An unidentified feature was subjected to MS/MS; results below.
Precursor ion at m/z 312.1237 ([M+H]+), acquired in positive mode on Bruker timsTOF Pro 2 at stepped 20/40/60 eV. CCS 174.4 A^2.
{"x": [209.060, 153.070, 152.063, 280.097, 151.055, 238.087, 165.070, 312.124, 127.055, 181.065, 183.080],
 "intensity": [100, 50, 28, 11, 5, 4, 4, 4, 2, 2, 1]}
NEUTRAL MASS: 311.1158
FORMULA: C18H17NO4
RDBE: 11
GROUPS: ester; amide; methoxy; benzene ring; furan
SMILES: C(=O)(CCNC(=O)c1oc2c(ccc3ccccc32)c1C)OC
